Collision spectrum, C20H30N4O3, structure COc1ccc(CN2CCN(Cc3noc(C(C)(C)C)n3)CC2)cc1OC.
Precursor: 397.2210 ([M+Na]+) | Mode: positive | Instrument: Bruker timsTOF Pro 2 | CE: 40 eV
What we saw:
above 30% of base peak	151.075 [C9H11O2+]
5-30%	179.116,247.152 [C11H20N4NaO+]
below 5%	249.156
CCS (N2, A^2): 195.5
